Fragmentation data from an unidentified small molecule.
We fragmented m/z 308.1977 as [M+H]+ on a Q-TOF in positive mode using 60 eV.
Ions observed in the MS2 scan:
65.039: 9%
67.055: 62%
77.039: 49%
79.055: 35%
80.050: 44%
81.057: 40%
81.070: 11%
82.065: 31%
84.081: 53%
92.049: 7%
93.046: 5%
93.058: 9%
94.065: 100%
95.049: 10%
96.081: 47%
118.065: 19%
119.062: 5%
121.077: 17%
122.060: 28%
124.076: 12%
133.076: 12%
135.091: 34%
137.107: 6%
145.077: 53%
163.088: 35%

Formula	C16H25N3O3
Smiles	CC(C)c1nc(C)ncc1C(=O)N1CCCC(OCCO)C1
